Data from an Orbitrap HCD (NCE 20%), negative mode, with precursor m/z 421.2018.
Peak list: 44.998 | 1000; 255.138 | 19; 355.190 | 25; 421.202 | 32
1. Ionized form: [M+HCOO]-
2. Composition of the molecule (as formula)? C22H29FO4
3. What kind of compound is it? Pregnane steroids
4. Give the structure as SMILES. O=C(C)C1(O)CCC2C3CC(C)C4=CC(=O)C=CC4(C)C3(F)C(O)CC21C
5. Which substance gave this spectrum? fluorometholone
